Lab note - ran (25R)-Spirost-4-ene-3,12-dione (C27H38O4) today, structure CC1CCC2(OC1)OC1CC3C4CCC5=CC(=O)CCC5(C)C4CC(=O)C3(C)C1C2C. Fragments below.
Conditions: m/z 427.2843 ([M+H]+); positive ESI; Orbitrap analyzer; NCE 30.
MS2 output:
69.0697 : 795 "C5H9+"
97.0651 : 863 "C6H9O+"
295.2078 : 907 "C21H27O+"
313.2178 : 888 "C21H29O2+"
409.2771 : 999 "C27H37O3+"
427.2864 : 894 "C27H39O4+"
